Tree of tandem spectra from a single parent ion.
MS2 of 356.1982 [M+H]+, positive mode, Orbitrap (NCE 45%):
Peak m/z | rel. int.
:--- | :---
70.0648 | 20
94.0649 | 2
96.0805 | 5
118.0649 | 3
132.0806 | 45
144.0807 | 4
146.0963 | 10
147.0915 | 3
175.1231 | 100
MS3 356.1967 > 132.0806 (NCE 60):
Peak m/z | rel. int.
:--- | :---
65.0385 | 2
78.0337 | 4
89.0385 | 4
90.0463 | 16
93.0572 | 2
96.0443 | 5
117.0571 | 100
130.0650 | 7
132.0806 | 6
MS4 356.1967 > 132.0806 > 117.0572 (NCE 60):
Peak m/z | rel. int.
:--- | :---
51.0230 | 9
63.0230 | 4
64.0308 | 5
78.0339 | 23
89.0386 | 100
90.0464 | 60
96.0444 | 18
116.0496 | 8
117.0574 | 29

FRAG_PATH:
C20H26N3O3+ -(C11H16N2O3)-> C9H10N+ -(CH3)-> C8H7N+
Q: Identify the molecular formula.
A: C20H25N3O3
Q: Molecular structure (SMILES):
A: COc1ccc(NC(=O)CN2CCC(c3ccccn3)CC2)cc1OC
